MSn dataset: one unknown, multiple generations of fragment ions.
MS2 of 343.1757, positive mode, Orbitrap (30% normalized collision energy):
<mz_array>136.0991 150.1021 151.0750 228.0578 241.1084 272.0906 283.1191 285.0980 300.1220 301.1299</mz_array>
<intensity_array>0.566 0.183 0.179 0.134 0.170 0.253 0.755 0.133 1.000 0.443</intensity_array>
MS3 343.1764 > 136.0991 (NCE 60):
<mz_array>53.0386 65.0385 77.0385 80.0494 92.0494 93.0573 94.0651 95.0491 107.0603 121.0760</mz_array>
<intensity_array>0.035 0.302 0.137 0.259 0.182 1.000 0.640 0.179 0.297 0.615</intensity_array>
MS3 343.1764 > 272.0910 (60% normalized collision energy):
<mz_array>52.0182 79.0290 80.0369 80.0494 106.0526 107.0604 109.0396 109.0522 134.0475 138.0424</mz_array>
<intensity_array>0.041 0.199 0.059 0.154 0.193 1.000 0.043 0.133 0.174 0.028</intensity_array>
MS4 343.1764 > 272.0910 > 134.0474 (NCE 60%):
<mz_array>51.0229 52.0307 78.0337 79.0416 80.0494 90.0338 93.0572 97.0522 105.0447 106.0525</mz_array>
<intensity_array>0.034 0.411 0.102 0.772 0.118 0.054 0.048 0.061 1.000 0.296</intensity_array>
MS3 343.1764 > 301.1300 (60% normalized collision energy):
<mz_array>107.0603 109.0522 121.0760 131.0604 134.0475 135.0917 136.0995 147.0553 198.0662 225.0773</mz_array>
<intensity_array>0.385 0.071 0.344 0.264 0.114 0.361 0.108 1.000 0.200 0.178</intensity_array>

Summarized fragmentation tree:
C18H23N4O3+ -(C10H11N2O3)-> C8H12N2+
C18H23N4O3+ -(C5H11)-> C13H12N4O3+
C18H23N4O3+ -(C3H6)-> C15H17N4O3+
Q: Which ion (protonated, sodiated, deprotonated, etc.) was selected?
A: [M+H]+
Q: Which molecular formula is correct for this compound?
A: C18H22N4O3
Q: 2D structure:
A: CCN(c1ccc(NC(=O)c2cnc(C(=O)OC)cn2)cc1)C(C)C
